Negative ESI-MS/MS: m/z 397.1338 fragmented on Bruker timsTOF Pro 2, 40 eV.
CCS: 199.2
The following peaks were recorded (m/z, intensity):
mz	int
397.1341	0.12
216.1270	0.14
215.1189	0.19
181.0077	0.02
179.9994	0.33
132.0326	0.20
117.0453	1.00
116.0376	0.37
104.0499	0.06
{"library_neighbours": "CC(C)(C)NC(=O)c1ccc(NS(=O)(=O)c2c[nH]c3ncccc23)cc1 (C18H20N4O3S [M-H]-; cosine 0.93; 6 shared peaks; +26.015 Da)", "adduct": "[M-H]-", "candidate_formulas": "C11H26Cl2F2N6O3 (-0.2 ppm), C20H22N4O3S (-0.5 ppm), C12H18F4N8O3 (-6.8 ppm); 150 CHNOPSFCl formulas within 10 ppm", "formula": "C20H22N4O3S", "precursor_ion": "C20H21N4O3S-", "smiles": "Cc1cc(C(=O)NC2CCCC2)ccc1NS(=O)(=O)c1c[nH]c2ncccc12"}
